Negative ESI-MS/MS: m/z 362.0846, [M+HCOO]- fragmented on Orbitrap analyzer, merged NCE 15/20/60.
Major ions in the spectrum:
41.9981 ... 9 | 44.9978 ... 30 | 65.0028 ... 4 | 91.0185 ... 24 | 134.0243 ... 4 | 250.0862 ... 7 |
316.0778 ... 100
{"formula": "C17H13F2NO3", "fragments": "316.0778 C17H12F2NO3-, 250.0862 C16H12NO2-, 91.0185 C6H3O-, 44.9978 CHO2-, 41.9981 CNO-", "diagnostic_ions": "41.9981 = cyanate", "smiles": "O=C(NC1Cc2ccccc2C1)c1ccc2c(c1)OC(F)(F)O2"}
